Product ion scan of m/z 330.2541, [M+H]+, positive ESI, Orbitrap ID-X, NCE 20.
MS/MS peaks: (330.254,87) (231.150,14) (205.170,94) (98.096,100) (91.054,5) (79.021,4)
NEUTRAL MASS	329.2467
FRAGMENTS	231.150 C14H19N2O+, 205.170 C13H21N2+, 98.096 C6H12N+, 91.054 C7H7+
FORMULA	C20H31N3O
RDBE	7
SMILES	O=C(NC1CCCCC1)N(Cc1ccccc1)CC1CCNCC1
